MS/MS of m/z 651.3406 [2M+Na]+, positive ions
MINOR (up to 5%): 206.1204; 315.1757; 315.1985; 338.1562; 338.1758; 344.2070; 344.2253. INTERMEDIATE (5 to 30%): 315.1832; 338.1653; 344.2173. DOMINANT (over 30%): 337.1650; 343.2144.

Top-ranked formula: C17H22N4O2. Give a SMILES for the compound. N1(Cc2nc(C)no2)CCN(C(=O)c2cc(C)cc(C)c2)CC1. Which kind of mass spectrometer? Bruker timsTOF Pro 2. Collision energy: 20 eV. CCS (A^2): 260.0.
